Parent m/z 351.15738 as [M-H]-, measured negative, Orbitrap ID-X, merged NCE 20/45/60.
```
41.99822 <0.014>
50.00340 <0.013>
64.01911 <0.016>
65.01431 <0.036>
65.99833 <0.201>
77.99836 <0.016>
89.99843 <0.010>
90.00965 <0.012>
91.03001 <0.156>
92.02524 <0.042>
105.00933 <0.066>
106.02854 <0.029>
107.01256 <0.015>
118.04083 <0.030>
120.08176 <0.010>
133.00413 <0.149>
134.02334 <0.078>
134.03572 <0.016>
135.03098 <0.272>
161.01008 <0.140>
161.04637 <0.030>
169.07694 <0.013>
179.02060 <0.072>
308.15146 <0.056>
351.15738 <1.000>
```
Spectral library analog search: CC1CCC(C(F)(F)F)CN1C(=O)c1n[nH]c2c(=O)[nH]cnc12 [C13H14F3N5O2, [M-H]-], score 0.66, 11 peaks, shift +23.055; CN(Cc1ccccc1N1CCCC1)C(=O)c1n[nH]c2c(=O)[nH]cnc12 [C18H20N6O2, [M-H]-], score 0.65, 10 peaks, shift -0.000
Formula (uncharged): C18H20N6O2
Translate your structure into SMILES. Cc1cccc(N2CCN(C(=O)c3[nH]nc4c(=O)[nH]cnc34)CC2)c1C
